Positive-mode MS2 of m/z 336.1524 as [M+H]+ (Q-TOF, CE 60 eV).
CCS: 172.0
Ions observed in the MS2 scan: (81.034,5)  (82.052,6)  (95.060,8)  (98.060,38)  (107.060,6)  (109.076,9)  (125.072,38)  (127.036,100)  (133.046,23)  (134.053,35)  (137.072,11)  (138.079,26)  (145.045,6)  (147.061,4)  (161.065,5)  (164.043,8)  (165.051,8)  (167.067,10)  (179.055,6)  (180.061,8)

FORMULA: C17H19F2N3O2
PRECURSOR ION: C17H20F2N3O2+
FRAGMENTS: 180.061 C10H8F2N+; 167.067 C10H9F2+; 165.051 C10H7F2+; 164.043 C10H6F2+; 127.036 C7H5F2+; 109.076 C6H9N2+; 98.060 C5H8NO+; 95.060 C5H7N2+
GROUPS: alcohol, tertiary amine, benzene ring, pyrrolidine, pyrimidine, aryl fluoride
SMILES: OC1CC(c2cc(F)ccc2F)N(Cc2nc(O)cc(CC)n2)C1
